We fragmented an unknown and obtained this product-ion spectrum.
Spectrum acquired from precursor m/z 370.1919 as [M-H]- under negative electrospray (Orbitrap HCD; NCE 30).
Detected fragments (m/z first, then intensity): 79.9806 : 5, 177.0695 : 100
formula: C16H29N5O3S
smiles: CCc1nn(C)c(CC)c1CNC(=O)N1CCC(CS(N)(=O)=O)CC1
